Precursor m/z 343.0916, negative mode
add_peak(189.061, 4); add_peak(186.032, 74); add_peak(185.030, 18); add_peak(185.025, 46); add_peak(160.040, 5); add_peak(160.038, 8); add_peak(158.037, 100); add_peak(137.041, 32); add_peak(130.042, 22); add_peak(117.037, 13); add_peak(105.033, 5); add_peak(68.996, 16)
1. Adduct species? [M-H]-
2. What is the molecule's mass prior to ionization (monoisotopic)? 344.0984
3. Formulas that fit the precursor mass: C15H15F3N2O4 (+1.4 ppm), C11H17N6O5P (-2.7 ppm), C12H22ClFN2O4S (+4.6 ppm), C22H17O2P (+6.6 ppm); 94 CHNOPSFCl formulas within 10 ppm
4. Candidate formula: C15H15F3N2O4
5. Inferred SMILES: COc1cccc(CCC(=O)Nc2c(OC(F)F)noc2C)c1F
6. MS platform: Bruker timsTOF Pro 2
7. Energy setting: 60 eV
8. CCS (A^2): 173.6
